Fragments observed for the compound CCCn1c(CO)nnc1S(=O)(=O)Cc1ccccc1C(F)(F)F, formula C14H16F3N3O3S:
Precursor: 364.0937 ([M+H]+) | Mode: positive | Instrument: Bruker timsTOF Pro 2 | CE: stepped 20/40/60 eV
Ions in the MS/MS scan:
159.0424:100 364.0944:36 109.0454:18 322.0477:13 302.0416:9 192.0628:6 220.0690:6 201.0644:4 128.0504:4 300.1325:3 186.0534:3 139.0362:2 152.0461:2 172.0563:2
CCS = 172.4
